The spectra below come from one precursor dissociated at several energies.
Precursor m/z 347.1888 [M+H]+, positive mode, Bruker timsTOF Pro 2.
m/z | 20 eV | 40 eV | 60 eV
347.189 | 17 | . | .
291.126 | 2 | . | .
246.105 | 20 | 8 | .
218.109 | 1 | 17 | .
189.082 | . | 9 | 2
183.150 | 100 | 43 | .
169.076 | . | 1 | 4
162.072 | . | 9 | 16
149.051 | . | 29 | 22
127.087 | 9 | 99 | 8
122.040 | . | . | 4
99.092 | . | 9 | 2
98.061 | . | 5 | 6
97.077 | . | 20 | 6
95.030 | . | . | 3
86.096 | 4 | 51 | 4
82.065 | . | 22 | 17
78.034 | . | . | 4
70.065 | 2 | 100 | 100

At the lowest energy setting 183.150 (C10H19N2O+) is the base peak; at the highest, 70.065 (C4H8N+) is.
Fragments: 246.105 C13H13FN3O+; 218.109 C12H13FN3+; 183.150 C10H19N2O+; 149.051 C8H6FN2+; 127.087 C6H11N2O+; 97.077 C5H9N2+; 86.096 C5H12N+; 82.065 C5H8N+
Formula: C18H23FN4O2
Smiles: CC(C)(C)NC(=O)C1CCCN1Cc1nc(-c2ccccc2F)no1
